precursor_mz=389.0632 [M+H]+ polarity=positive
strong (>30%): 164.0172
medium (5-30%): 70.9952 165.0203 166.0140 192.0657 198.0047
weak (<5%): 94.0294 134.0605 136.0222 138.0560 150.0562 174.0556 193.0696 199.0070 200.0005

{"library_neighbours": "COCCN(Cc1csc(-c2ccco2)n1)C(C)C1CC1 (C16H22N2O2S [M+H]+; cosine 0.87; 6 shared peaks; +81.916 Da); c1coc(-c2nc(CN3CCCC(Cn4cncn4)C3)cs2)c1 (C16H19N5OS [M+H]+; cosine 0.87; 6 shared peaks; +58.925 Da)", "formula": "C18H16N2O4S2", "fragments": "198.0047 C8H8NOS2+; 192.0657 C10H10NO3+; 174.0556 C10H8NO2+; 164.0172 C8H6NOS+; 70.9952 C3H3S+", "smiles": "O=C(CCSCc1csc(-c2ccco2)n1)Nc1ccc2c(c1)OCO2", "instrument": "Bruker timsTOF Pro 2", "collision_energy": "40 eV", "ccs": "181.7"}
